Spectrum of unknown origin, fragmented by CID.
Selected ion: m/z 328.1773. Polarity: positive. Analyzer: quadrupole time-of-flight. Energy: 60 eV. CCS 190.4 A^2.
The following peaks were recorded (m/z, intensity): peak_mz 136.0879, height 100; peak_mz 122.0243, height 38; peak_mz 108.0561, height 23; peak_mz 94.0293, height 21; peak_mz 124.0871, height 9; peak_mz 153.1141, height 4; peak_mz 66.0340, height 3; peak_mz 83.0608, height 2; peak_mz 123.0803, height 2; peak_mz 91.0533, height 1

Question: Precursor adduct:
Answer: [M+H]+
Question: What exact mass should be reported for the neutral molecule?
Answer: 327.1695
Question: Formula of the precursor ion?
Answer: C17H22N5O2+
Question: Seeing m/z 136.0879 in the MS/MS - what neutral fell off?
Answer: C10H12N2O2
Question: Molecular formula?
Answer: C17H21N5O2
Question: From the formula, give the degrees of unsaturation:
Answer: 10
Question: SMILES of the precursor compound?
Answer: O=C(NCCc1nnc2n1CCC2)c1ccc(OCC2CC2)nc1
